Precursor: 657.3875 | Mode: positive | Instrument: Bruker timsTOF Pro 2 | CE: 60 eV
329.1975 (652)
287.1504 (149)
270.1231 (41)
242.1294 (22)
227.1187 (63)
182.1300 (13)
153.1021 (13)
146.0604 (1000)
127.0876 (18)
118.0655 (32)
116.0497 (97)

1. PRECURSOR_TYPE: [2M+H]+
2. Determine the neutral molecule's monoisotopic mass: 328.1899
3. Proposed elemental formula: C18H24N4O2
4. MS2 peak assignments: 329.1975 C18H25N4O2+; 287.1504 C15H19N4O2+; 227.1187 C14H15N2O+; 146.0604 C9H8NO+; 116.0497 C8H6N+
5. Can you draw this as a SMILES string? COc1ccc(C#N)cc1CN1CCC2C(C1)NC(=O)N2C(C)C
